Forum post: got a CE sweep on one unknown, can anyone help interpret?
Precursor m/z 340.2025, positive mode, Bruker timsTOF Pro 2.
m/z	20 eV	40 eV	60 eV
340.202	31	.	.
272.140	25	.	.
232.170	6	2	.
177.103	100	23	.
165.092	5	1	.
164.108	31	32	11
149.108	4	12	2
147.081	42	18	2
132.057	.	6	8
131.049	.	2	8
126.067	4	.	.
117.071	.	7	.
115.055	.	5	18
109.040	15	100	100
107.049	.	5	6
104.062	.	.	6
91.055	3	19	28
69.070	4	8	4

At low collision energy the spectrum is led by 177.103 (C10H13N2O+); at high energy, 109.040 (C5H5N2O+) takes over.
Q: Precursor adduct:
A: [M+H]+
Q: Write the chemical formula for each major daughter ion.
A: 272.140 C15H18N3O2+, 177.103 C10H13N2O+, 164.108 C10H14NO+, 149.108 C9H13N2+, 147.081 C10H11O+, 115.055 C9H7+, 109.040 C5H5N2O+, 91.055 C7H7+
Q: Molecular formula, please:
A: C20H25N3O2
Q: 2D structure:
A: COc1ccc(C2(NC(=O)c3cc(C)n(C(C)C4CC4)n3)CC2)cc1
